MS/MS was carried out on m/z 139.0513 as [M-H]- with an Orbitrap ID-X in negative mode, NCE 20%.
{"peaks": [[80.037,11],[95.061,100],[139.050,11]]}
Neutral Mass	140.0586
Formula	C6H8N2O2
Fragments	95.061 C5H7N2-; 80.037 C4H4N2-
Smiles	CCc1ncc(C(=O)O)[nH]1
